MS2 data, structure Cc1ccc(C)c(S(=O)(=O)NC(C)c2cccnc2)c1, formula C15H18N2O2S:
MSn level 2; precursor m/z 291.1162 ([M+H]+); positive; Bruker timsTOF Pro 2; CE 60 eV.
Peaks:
* (107.061) 100
* (79.042) 59
* (80.049) 57
* (106.066) 30
* (121.077) 16
* (78.034) 11
* (77.038) 6
* (94.066) 3
* (105.070) 3
* (105.045) 2
* (104.050) 2
